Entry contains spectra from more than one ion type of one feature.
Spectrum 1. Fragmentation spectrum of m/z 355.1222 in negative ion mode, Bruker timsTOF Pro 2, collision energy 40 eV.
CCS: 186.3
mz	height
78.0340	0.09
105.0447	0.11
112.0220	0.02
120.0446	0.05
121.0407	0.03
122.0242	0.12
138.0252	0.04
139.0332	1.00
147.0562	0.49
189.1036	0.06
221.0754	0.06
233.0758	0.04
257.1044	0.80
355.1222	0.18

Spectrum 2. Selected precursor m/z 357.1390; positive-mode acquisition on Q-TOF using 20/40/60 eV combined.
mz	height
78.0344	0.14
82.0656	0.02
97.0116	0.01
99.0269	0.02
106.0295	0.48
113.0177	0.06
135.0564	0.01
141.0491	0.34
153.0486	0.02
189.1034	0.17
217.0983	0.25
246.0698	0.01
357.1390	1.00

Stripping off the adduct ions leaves 356.1295 from 355.1222 as [M-H]-, 356.1317 from 357.1390 as [M+H]+.
Provide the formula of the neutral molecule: C18H20N4O2S. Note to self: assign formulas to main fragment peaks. from the [M-H]- precursor, 189.1036 C11H13N2O-, 147.0562 C8H7N2O-, 139.0332 C6H7N2S-, 105.0447 C6H5N2-, 78.0340 C5H4N-. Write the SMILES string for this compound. O=C(Nc1nc(C2CC2)cs1)C1CCCN(C(=O)c2ccncc2)C1.
